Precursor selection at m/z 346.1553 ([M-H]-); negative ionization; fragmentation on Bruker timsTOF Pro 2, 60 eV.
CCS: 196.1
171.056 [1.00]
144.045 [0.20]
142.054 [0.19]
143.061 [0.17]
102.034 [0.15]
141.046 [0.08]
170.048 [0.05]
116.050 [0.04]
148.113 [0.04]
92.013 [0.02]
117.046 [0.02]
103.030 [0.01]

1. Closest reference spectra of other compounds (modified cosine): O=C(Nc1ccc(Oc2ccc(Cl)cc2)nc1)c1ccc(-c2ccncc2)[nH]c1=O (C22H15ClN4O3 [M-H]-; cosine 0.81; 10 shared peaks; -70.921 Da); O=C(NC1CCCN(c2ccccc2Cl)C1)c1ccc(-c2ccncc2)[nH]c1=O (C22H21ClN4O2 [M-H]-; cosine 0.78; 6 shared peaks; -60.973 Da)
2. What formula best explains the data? C21H21N3O2
3. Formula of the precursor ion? C21H20N3O2-
4. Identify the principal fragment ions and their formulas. 171.056 C10H7N2O-, 170.048 C10H6N2O-, 144.045 C9H6NO-, 143.061 C9H7N2-, 142.054 C9H6N2-, 141.046 C9H5N2-, 116.050 C8H6N-, 102.034 C7H4N-
5. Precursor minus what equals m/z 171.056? C11H13NO
6. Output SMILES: N(C(=O)c1ccc(-c2ccccn2)[nH]c1=O)c1ccc(CCCC)cc1
7. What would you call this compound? N-(4-butylphenyl)-6-oxo-1,6-dihydro-[2,2'-bipyridine]-5-carboxamide
